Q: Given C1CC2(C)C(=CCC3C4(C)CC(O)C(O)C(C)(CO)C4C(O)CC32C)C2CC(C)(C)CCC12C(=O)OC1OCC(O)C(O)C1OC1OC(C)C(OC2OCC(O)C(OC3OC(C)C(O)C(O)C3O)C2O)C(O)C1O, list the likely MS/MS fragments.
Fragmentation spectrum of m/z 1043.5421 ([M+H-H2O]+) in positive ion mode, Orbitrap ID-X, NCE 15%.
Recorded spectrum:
m=111.0438;h=419 C6H7O2+, m=225.0761;h=357, m=243.0866;h=394 C11H15O6+, m=279.1078;h=999 C11H19O8+, m=293.1233;h=668 C12H21O8+, m=439.3213;h=272 C29H43O3+, m=451.3209;h=613 C30H43O3+, m=469.3312;h=882 C30H45O4+
